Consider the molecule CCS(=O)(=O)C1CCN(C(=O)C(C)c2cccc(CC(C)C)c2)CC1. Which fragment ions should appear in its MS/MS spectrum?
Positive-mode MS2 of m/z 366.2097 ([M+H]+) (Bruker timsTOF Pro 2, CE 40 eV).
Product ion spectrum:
(84.081,18);(91.055,3);(105.070,8);(119.086,15);(161.133,100);(178.090,26)
